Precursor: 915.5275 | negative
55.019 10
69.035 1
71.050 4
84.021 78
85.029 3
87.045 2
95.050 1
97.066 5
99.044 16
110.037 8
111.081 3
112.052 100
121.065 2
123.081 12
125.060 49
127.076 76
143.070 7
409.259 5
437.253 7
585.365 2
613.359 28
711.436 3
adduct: [M-H]-
formula: C47H80O17
precursor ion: C47H79O17-
name: Maduramicin
smiles: COC1CC(OC2CC(C3OC(C)(O)C(C)CC3C)OC2C2(C)CCC(C3(C)CCC4(CC(O)C(C)C(C(C)C5OC(O)(CC(=O)O)C(C)C(OC)C5OC)O4)O3)O2)OC(C)C1OC
main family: Thermomonosporaceae
instrument: Orbitrap ID-X, MSn scans merged into one pseudo-MS2
collision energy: stepped or merged NCE 15/20/40/60
